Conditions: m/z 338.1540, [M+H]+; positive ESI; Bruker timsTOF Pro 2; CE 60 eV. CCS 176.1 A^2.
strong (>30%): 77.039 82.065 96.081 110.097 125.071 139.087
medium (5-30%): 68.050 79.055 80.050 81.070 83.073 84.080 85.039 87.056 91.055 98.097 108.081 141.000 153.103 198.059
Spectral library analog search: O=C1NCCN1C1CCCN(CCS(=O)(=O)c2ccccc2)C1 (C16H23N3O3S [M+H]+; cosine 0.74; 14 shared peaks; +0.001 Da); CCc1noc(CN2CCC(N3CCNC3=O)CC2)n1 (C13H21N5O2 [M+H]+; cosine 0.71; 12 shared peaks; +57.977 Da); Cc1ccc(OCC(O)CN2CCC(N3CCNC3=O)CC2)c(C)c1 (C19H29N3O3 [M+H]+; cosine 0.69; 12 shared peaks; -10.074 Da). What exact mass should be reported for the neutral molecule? 337.1460. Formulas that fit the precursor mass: C16H23N3O3S (+2.1 ppm), C13H21F6NO2 (-2.7 ppm), C15H22F3NO4 (-10.0 ppm); 48 CHNOPSFCl formulas within 10 ppm. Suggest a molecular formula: C16H23N3O3S. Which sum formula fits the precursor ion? C16H24N3O3S+. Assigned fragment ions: 139.087 C7H11N2O+, 125.071 C6H9N2O+, 96.081 C6H10N+. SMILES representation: O=C1NCCN1C1CCN(CCS(=O)(=O)c2ccccc2)CC1.
